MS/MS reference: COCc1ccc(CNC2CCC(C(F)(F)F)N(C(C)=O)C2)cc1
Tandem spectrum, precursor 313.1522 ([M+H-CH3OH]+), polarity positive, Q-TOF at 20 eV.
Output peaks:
mz | Intensity | annotation
313.1528 | 100 | C16H20F3N2O+
152.0687 | 78 | C6H9F3N+
194.0792 | 26 | C8H11F3NO+
271.1412 | 9 | C14H18F3N2+
120.0809 | 5 | C8H10N+
